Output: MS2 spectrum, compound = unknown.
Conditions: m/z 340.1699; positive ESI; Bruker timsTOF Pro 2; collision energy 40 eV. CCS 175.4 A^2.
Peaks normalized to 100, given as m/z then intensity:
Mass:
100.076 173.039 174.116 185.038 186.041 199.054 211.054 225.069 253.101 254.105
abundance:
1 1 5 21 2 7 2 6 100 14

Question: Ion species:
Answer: [M+H]+
Question: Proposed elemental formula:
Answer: C16H25N3O3S
Question: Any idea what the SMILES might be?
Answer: c1cc(S(C)(=O)=O)cnc1N1CCC(CN2CCOCC2)CC1
